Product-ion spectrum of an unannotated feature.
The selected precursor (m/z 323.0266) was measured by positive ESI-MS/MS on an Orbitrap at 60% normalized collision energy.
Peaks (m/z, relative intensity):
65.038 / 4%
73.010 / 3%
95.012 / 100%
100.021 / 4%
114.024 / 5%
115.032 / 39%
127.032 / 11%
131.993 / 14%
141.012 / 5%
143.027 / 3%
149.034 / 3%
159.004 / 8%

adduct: [M+H]+
neutral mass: 322.0194
precursor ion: C12H11N4O3S2+
formula: C12H10N4O3S2
rdbe: 10
groups: amide; thioether; furan; thiazole
smiles: Cc1csc(NC(=O)CSc2nnc(-c3ccco3)o2)n1
name: 2-[[5-(furan-2-yl)-1,3,4-oxadiazol-2-yl]sulfanyl]-N-(4-methyl-1,3-thiazol-2-yl)acetamide
